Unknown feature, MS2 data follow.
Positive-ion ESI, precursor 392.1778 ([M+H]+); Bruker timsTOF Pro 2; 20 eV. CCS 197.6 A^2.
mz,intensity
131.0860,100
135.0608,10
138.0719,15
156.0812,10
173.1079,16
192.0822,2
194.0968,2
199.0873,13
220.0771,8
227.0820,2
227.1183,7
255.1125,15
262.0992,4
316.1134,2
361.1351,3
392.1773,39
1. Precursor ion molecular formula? C23H23FN3O2+
2. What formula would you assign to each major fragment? 255.1125 C15H15N2O2+; 156.0812 C11H10N+; 138.0719 C8H9FN+; 135.0608 C9H8F+; 131.0860 C10H11+
3. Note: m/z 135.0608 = C9H8F+
4. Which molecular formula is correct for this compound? C23H22FN3O2
5. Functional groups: lactam; benzene ring; aryl fluoride
6. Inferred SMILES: c1cc(C2C(c3nc(C4CCCc5ccccc54)no3)CC(=O)N2C)ccc1F
